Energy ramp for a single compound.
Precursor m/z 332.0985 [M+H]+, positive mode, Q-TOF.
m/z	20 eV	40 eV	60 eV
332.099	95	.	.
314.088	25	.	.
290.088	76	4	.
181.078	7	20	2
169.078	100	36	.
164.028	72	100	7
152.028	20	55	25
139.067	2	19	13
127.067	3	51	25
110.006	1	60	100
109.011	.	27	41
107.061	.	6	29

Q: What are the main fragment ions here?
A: 314.088 C15H13FN5S+; 290.088 C13H13FN5S+; 181.078 C9H10FN2O+; 169.078 C8H10FN2O+; 152.028 C6H6N3S+; 139.067 C7H8FN2+; 127.067 C6H8FN2+; 107.061 C6H7N2+
Q: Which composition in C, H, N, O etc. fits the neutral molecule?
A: C15H14FN5OS
Q: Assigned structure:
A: CC(=O)Nc1ccc(F)c(NCc2nc(-c3cccs3)n[nH]2)c1
